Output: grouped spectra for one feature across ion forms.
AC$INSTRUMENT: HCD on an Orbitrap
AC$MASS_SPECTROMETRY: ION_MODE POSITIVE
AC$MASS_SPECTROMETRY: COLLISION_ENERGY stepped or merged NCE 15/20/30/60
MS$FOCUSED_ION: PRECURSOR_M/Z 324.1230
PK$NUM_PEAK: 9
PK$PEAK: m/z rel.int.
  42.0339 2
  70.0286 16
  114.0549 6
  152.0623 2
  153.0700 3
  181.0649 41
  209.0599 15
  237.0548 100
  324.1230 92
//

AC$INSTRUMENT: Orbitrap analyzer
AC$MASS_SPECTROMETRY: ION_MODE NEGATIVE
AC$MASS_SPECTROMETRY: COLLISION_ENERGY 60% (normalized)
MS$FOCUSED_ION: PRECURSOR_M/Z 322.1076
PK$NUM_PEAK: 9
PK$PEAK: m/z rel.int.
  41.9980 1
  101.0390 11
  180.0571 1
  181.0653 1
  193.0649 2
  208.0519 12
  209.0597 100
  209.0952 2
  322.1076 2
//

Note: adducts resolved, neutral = 323.1157 from 324.1230 as [M+H]+, 323.1149 from 322.1076 as [M-H]-.
Q: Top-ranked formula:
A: C19H17NO4
Q: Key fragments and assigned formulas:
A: from the [M-H]- precursor, 209.0597 C14H9O2-; 208.0519 C14H8O2-
Q: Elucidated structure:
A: O=C(c1c(-c2ccccc2)oc2ccc(O)cc12)N1CCOCC1
